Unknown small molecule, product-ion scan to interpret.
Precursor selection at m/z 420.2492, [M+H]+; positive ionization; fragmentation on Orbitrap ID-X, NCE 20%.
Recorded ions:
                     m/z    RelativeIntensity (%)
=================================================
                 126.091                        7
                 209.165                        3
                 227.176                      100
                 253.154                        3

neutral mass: 419.2420
formula: C22H33N3O5
rdbe: 8
smiles: C(=O)(c1[nH]c(C)c(C(=O)OCC)c1C)N1CCC(CC(=O)NCC2CCCO2)CC1
